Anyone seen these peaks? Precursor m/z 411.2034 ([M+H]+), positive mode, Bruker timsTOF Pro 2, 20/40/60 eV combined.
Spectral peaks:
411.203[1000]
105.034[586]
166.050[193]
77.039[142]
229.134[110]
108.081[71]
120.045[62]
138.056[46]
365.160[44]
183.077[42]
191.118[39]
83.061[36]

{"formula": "C22H26N4O4", "smiles": "O=C(NCC1CN(C(=O)c2ccccc2)C2CCN1C2)c1ncoc1C1CCCO1"}
